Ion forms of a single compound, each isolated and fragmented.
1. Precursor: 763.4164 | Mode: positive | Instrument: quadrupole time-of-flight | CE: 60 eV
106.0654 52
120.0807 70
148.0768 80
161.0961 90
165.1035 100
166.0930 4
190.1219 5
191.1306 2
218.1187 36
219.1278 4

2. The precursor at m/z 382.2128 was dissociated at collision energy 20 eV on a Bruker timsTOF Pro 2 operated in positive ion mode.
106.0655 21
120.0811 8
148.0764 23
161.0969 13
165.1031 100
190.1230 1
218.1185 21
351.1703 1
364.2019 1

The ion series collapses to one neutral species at 381.2046 from 763.4164 as [2M+H]+, 381.2055 from 382.2128 as [M+H]+.
1. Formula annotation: C22H27N3O3
2. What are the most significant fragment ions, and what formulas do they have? from the [2M+H]+ precursor, 165.1035 C9H13N2O+; 161.0961 C11H13O+; 148.0768 C9H10NO+; 120.0807 C8H10N+; 106.0654 C7H8N+
3. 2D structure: CNC(=O)C(NC(=O)CNC(=O)c1ccc(C(C)(C)C)cc1)c1ccccc1
4. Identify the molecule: 2-{2-[(4-tert-butylphenyl)formamido]acetamido}-N-methyl-2-phenylacetamide
